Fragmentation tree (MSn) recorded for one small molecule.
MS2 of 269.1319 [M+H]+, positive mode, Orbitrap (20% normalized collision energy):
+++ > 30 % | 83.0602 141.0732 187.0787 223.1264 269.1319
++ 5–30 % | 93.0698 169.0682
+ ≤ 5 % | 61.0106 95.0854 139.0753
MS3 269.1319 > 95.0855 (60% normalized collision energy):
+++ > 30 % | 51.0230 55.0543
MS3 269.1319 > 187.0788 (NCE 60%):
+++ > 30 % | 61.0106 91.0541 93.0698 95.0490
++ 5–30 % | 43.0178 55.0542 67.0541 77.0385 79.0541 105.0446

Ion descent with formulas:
C13H21N2O2S+ -(C6H10N2O2S)-> C7H11+
C13H21N2O2S+ -(C4H6N2)-> C9H15O2S+
What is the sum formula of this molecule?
C13H20N2O2S
Candidate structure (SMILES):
CSCC1CCC(C(=O)O)(n2cc(C)cn2)CC1
